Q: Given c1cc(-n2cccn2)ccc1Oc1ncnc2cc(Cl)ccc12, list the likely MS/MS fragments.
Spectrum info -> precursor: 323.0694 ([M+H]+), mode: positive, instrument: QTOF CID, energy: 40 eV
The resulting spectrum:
strong (>30%): 170.0721 154.0061 126.0110
medium (5-30%): 323.0700 [C17H12ClN4O+] 181.0169 [C8H6ClN2O+] 163.9910 [C8H3ClNO+] 143.0610 [C9H7N2+] 116.0499 98.9996 90.0341
